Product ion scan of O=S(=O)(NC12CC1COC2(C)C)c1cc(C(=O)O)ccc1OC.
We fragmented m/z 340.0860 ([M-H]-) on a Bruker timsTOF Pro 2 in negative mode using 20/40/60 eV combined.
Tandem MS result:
peak 121.029 10
peak 126.092 13
peak 170.004 4
peak 171.012 3
peak 186.056 2
peak 190.055 100
peak 191.071 2
peak 202.123 3
peak 215.002 3
peak 264.069 5
peak 266.084 2
peak 296.096 39
peak 308.059 47
peak 340.085 76
